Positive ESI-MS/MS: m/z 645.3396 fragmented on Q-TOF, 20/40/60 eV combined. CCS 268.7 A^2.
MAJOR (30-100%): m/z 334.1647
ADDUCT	[2M+Na]+
NEUTRAL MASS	311.1746
FORMULA	C17H21N5O
